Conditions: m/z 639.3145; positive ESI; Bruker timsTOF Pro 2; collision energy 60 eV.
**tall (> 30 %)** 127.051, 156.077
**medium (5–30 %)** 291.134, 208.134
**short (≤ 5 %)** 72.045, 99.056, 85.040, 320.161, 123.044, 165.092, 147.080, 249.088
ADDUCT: [2M+H]+
FORMULA: C16H21N3O4
GROUPS: amide; urea; benzene ring
SMILES: c12c(cccc1OCCNC(=O)C1CNC(=O)N1)CC(C)(C)O2
